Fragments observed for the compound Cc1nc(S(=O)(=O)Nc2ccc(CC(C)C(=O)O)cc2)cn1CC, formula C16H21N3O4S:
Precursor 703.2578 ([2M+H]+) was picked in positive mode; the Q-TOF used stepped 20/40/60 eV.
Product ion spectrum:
x: 106.0642 relInt: 5 assignment: C7H8N+
x: 106.0671 relInt: 3
x: 111.0920 relInt: 5 assignment: C6H11N2+
x: 191.0479 relInt: 3
x: 352.1326 relInt: 100 assignment: C16H22N3O4S+
Ion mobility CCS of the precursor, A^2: 246.9
